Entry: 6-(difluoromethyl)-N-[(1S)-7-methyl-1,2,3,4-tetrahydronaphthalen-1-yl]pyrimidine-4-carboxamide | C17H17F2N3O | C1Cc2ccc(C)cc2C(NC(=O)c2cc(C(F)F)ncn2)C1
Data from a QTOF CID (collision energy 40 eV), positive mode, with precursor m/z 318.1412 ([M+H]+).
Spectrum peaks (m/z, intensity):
79.030|37,84.024|41,111.035|56 <C5H4FN2+>,126.046|44,128.061|32,131.043|41 <C5H5F2N2+>,143.086|60,145.102|25,152.046|28,154.041|49,160.111|91,174.050|100 <C6H6F2N3O+>
Collision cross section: 252.0
